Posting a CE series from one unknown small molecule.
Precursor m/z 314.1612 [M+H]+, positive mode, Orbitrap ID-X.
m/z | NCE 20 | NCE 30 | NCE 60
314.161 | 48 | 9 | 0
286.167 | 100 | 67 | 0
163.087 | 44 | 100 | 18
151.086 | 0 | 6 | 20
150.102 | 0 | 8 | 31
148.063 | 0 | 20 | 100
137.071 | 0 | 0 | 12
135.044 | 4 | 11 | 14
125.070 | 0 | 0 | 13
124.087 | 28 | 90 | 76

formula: C16H19N5O2
smiles: COc1cc(N2CCN(c3nc(C)cc(C)n3)CC2=O)ccn1
name: 4-(4,6-Dimethylpyrimidin-2-yl)-1-(2-methoxypyridin-4-yl)piperazin-2-one
